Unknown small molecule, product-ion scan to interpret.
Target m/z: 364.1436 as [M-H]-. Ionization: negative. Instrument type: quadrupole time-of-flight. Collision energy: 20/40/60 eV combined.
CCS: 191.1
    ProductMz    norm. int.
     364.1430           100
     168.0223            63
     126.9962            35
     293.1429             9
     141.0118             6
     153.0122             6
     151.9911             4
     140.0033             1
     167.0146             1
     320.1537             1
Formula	C18H24ClN3O3
Rdbe	8
Smiles	O=C(NCCCC1CCNCC1)C(=O)NC1COc2ccc(Cl)cc21
